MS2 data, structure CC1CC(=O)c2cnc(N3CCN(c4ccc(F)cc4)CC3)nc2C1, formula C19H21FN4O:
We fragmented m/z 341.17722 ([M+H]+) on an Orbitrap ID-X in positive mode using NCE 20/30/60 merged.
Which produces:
341.17669 79 C19H22FN4O+
230.12909 8 C13H16N3O+
204.11323 100 C11H14N3O+
188.08186 3 C10H10N3O+
162.06613 14 C8H8N3O+
138.07120 14 C8H9FN+
136.05557 6 C8H7FN+
91.05399 2
